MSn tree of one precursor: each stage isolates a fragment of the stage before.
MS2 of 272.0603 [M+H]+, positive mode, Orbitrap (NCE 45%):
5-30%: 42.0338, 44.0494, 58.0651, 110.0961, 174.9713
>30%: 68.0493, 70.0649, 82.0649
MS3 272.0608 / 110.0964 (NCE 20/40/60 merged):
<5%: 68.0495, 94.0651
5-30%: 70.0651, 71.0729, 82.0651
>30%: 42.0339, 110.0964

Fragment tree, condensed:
C13H16Cl2NO+, minus C6H4Cl2O gives C7H12N+
formula	C13H15Cl2NO
smiles	C#CCN(C)CCCOc1ccc(Cl)cc1Cl
name	Clorgiline
